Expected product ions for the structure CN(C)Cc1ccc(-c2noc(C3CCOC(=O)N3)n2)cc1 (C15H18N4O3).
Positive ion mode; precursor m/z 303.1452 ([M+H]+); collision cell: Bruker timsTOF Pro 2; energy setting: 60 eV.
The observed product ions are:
strong (>30%): 132.045 116.050 [C8H6N+]
medium (5-30%): 89.040 [C7H5+] 77.040 [C6H5+] 159.056 [C9H7N2O+]
weak (<5%): 186.067 [C10H8N3O+] 102.047 [C8H6+] 78.036 102.035
CCS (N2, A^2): 185.8
